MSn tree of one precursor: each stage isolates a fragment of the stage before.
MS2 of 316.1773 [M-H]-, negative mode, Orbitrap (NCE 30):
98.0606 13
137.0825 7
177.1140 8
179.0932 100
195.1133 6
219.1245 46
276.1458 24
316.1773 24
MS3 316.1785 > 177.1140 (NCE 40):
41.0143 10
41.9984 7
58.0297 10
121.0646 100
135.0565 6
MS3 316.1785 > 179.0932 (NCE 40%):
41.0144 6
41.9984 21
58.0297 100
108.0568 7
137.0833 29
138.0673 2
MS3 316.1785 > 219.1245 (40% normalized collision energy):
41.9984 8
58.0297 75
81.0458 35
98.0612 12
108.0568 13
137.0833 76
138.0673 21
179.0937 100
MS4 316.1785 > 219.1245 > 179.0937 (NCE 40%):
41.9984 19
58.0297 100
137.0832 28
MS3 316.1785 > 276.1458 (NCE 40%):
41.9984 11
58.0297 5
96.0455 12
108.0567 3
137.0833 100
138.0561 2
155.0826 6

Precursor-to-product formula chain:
C16H22N5O2- -(C7H9NO2)-> C9H13N4-
C16H22N5O2- -(C8H11NO)-> C8H11N4O-
C16H22N5O2- -(C5H7NO)-> C11H15N4O- -(C3H4)-> C8H11N4O-
C16H22N5O2- -(C3H4)-> C13H18N5O2-
1. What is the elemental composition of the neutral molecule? C16H23N5O2
2. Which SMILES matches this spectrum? n1(C2CC2)c(CNC(=O)CC2CCCC(=O)N2)nnc1C1CC1
